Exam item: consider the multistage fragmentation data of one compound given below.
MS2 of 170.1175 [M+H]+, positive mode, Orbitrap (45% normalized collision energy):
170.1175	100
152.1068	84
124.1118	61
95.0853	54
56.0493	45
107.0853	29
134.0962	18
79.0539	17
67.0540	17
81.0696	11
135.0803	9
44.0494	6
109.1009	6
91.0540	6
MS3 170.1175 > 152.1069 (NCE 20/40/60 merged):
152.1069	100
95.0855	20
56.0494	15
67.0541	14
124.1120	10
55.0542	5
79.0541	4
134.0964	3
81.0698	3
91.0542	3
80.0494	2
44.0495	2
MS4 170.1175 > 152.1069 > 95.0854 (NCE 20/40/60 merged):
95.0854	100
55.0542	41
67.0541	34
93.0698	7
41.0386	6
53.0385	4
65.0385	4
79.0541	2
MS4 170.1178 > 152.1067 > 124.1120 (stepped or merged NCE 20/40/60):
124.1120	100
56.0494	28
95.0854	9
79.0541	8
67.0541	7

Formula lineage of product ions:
C9H16NO2+ -(H2O)-> C9H14NO+ -(C2H3NO)-> C7H11+
C9H16NO2+ -(H2O)-> C9H14NO+ -(CO)-> C8H14N+
{"formula": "C9H15NO2", "smiles": "O=C(O)C1C2CCCC1CNC2"}
